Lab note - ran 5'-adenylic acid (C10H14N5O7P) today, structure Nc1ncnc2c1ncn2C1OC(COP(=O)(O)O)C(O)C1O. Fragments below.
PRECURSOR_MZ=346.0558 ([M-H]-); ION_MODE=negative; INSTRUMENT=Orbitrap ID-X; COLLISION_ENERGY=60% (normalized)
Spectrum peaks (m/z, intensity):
big peaks, above 30% of base peak: 78.9585
mid-size peaks, 5-30%: 134.0467 / 96.9691
small peaks, below 5%: 107.0358
